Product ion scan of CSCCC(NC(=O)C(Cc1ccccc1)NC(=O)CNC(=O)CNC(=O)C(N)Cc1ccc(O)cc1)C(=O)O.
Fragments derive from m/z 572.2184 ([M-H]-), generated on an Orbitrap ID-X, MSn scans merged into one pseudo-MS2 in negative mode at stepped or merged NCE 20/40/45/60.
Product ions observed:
strong (>30%): 572.216 236.103 95.025
medium (5-30%): 169.073 130.062 112.052 46.996 41.998 148.044 187.083 40.019 73.041 179.082 293.125 234.095 219.077 113.035 128.046
weak (<5%): 119.050 295.111
